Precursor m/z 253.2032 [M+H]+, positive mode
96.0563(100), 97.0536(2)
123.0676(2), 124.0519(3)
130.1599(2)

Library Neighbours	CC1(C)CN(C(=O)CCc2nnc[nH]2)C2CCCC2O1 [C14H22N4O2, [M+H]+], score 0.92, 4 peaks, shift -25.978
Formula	C13H24N4O
Fragments	124.0519 C5H6N3O+, 96.0563 C4H6N3+
Smiles	CCCCN(CCCC)C(=O)Cc1nc(C)n[nH]1
Instrument	Bruker timsTOF Pro 2
Collision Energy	60 eV
Ccs	167.0
